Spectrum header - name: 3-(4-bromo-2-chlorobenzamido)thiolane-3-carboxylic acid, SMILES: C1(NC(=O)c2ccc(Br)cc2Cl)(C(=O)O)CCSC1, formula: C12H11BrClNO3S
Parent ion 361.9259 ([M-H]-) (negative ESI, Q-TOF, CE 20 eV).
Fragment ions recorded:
[188.9107] 10 <C6H3BrCl-> | [271.9503] 100 <C10H8BrClNO-> | [272.9469] 7 <C9H8BrNO2S-> | [361.9234] 13 <C12H10BrClNO3S->
Ion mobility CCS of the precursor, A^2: 172.5
